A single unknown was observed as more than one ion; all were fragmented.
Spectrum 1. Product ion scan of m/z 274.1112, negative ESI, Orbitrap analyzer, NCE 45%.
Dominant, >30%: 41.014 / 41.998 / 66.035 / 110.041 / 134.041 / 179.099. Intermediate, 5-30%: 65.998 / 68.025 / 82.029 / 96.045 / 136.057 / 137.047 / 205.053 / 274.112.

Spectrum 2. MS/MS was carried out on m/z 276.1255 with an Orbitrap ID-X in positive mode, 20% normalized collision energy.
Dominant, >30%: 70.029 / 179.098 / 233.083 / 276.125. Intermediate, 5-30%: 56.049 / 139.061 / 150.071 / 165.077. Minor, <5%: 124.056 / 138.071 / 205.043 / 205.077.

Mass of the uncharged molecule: 275.1185 from 274.1112 as [M-H]-; 275.1182 from 276.1255 as [M+H]+.
Q: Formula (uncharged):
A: C13H14FN5O
Q: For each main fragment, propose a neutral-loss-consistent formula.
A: from the [M-H]- precursor, 179.099 C10H12FN2-; 134.041 C8H5FN-; 110.041 C6H5FN-; 66.035 C4H4N-; 41.998 CNO-
Q: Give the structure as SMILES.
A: O=C(c1cn[nH]n1)N1CCN(c2ccc(F)cc2)CC1
